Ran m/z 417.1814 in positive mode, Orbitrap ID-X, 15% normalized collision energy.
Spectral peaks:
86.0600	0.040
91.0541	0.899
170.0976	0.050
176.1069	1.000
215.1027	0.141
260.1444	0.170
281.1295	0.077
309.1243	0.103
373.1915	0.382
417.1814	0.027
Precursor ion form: [M+H]+. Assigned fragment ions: 373.1915 C21H26FN2O3+; 309.1243 C15H18FN2O4+; 281.1295 C14H18FN2O3+; 215.1027 C9H15N2O4+; 176.1069 C11H14NO+; 170.0976 C9H13FNO+; 91.0541 C7H7+; 86.0600 C4H8NO+. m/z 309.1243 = C15H18FN2O4+. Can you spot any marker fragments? 91.0541 = benzyl/tropylium. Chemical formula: C22H25FN2O5. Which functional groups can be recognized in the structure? amide; alcohol; carbamate; benzene ring; pyrrolidine; aryl fluoride. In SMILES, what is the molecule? CN(CCOc1ccccc1F)C(=O)C1CC(O)CN1C(=O)OCc1ccccc1.
